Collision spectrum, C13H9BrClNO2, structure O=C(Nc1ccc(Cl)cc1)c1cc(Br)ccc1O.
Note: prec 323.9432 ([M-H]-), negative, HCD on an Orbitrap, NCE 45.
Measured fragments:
large [30-100%]: 78.919 170.945 | medium [5-30%]: 126.012 323.942 | small [0-5%]: 41.998
